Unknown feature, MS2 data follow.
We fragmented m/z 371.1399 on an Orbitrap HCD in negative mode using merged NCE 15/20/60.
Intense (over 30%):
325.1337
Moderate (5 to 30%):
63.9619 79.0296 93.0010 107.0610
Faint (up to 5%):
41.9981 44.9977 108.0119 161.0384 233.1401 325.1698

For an [M+HCOO]- ion, the uncharged species has mass 371.1399 - 44.9982 = 326.1417 Da.
Entry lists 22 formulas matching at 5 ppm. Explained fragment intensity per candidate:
C14H22N4O3S +1.3 ppm, 99%
C12H24F2N4S2 +2.0 ppm, 99%
C11H23FN4O4S -2.2 ppm, 96%
C12H24FN2O5P +3.1 ppm, 91%
C9H23ClN8OS +4.0 ppm, 96%
Equally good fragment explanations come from C14H22N4O3S and C12H24F2N4S2. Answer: C14H22N4O3S, with +1.3 ppm error and RDBE 6.
Here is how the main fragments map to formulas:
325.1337 C14H21N4O3S-, loss of formic acid from the adduct (CH2O2)
233.1401 C12H17N4O-, loss of C3H6O4S
107.0610 C6H7N2-, loss of C9H16N2O5S
93.0010 C2H5O2S-, loss of C13H18N4O3
79.0296 C4H3N2-, loss of C11H20N2O5S
63.9619 O2S-, loss of C15H23N4O3
Observed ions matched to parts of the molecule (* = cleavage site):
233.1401 *N1CCC(NC(=O)c2cncnc2CC)CC1
107.0610 *c1cncnc1CC
93.0010 *S(=O)(=O)CC
79.0296 *c1cncnc1*
The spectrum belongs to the C14H22N4O3S compound CCc1ncncc1C(=O)NC1CCN(S(=O)(=O)CC)CC1.
